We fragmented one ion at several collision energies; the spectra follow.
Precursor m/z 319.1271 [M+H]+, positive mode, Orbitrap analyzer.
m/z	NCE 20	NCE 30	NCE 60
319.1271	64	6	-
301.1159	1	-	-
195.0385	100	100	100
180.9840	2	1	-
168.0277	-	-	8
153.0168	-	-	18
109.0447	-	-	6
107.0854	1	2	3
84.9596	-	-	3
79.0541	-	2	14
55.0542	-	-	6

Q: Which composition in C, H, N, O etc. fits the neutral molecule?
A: C17H19FN2OS
Q: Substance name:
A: 3-cyclopentyl-N-[4-(4-fluorophenyl)-1,3-thiazol-2-yl]propanamide
Q: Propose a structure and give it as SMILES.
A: O=C(CCC1CCCC1)Nc1nc(-c2ccc(F)cc2)cs1
